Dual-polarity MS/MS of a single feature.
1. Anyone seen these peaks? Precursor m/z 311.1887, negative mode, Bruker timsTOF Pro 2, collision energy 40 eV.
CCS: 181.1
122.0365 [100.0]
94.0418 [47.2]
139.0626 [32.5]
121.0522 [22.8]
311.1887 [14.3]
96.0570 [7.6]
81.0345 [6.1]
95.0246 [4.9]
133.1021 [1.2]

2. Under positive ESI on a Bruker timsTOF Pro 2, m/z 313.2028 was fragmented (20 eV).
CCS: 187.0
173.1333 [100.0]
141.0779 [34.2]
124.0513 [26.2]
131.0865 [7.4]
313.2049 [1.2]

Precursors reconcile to 312.1960 from 311.1887 as [M-H]-; 312.1955 from 313.2028 as [M+H]+.
Molecular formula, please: C18H24N4O. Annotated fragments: from the [M+H]+ precursor, 173.1333 C13H17+; 141.0779 C5H9N4O+; 131.0865 C10H11+; 124.0513 C5H6N3O+. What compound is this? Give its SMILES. C1Cc2ccc(C(C)C)cc2C(NC(=O)CCc2nnc[nH]2)C1.
